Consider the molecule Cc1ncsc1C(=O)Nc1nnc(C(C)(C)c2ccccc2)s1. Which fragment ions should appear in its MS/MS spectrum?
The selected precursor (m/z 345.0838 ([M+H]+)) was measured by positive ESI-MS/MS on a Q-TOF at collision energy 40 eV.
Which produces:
- faint (below 5%): 98.006 220.091 227.006 318.074
- moderate (5-30%): 73.010 91.054 127.993 246.070
- intense (above 30% of base peak): 100.022 119.086 126.001
CCS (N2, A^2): 188.1
